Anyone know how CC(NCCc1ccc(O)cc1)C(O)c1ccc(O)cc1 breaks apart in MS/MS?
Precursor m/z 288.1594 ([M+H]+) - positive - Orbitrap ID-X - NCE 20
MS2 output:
121.065(0.49) [C8H9O+]; 150.091(0.44) [C9H12NO+]; 270.148(1.00) [C17H20NO2+]; 288.159(0.11) [C17H22NO3+]
